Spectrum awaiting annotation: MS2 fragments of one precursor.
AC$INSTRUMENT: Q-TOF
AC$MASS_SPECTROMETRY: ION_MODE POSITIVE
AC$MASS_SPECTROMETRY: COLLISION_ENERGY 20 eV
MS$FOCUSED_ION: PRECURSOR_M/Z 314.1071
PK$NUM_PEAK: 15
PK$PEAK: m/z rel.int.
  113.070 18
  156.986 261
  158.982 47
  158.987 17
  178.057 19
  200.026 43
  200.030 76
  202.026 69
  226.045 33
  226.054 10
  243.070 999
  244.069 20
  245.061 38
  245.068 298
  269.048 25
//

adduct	[M+H]+
formula	C14H17ClFN3O2
groups	amide, urea, benzene ring, piperazine, aryl fluoride, aryl chloride
smiles	CCNC(=O)N1CCN(C(=O)c2cc(Cl)ccc2F)CC1
